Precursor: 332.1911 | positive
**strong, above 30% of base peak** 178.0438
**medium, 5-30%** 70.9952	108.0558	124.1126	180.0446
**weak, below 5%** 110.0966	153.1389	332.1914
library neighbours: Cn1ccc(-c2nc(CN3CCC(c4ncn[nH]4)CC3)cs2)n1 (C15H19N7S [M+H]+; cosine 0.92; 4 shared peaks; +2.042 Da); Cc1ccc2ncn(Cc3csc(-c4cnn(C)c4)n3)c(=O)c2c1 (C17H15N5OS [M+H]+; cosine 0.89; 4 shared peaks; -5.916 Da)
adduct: [M+H]+
formula: C17H25N5S
precursor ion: C17H26N5S+
smiles: CN1CCCC2(CCN(Cc3csc(-c4cnn(C)c4)n3)C2)C1
instrument: Bruker timsTOF Pro 2
collision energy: 40 eV
ccs: 182.1
